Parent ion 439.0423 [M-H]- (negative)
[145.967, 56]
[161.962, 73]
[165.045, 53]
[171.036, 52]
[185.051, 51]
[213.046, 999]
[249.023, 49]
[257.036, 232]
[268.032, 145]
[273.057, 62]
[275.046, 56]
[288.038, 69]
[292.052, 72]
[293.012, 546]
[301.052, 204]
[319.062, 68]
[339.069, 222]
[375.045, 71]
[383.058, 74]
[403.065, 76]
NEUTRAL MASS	440.0499
CANDIDATE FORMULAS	C18H12ClF3N4O4 (-0.8 ppm), C15H19Cl2FN4O4S (+1.7 ppm), C18H18Cl2F4N2S (-1.8 ppm), C18H9FN6O7 (-4.8 ppm); 189 CHNOPSFCl formulas within 5 ppm
FORMULA	C18H12ClF3N4O4
FRAGMENTS	403.065 C18H10F3N4O4-, 383.058 C18H9F2N4O4-, 375.045 C17H10ClF2N4O2-, 339.069 C17H9F2N4O2-
NAME	Delafloxacin
SMILES	c1(=O)c(C(=O)O)cn(-c2nc(N)c(F)cc2F)c2c(Cl)c(N3CC(O)C3)c(F)cc12
INSTRUMENT	Orbitrap ID-X, MSn scans merged into one pseudo-MS2
COLLISION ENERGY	stepped or merged NCE 15/20/40/60
